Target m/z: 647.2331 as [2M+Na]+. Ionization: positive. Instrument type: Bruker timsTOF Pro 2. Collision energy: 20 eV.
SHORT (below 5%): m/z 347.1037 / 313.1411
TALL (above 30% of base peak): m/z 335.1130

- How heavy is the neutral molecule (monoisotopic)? 312.1222
- Write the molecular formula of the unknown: C16H16N4O3
- Identify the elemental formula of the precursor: C32H32N8NaO6+
